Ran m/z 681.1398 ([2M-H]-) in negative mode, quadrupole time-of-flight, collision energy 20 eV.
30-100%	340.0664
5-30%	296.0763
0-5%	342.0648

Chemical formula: C15H16FNO5S. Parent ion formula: C30H31F2N2O10S2-. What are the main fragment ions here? 340.0664 C15H15FNO5S-, 296.0763 C14H15FNO3S-. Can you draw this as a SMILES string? Cc1oc(C(=O)O)cc1S(=O)(=O)N(C)C(C)c1ccc(F)cc1.
